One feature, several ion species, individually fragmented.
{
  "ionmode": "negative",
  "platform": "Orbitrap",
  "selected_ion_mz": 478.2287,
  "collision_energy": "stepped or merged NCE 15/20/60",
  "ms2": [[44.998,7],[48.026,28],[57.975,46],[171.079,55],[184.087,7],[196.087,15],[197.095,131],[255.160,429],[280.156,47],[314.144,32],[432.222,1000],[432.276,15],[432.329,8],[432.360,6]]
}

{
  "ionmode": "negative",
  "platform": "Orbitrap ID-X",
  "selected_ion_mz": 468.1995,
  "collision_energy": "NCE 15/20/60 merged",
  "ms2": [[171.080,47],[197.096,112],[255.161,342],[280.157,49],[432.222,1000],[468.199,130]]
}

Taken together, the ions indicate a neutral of 433.2305 from 478.2287 as [M+HCOO]-; 433.2301 from 468.1995 as [M+Cl]-.
Deduce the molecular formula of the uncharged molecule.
C25H31N5S
Top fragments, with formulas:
from the [M+Cl]- precursor, 432.222 C25H30N5S-, 255.161 C15H19N4-, 197.096 C12H11N3-, 171.080 C10H9N3-
Annotated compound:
3-[4-METHYL-2-(4-METHYLPIPERAZIN-1-YL)QUINOLIN-6-YL]-1-[2-(3-METHYLPHENYL)ETHYL]THIOUREA
What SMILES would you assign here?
Cc1cccc(CCNC(=S)Nc2ccc3nc(N4CCN(C)CC4)cc(C)c3c2)c1
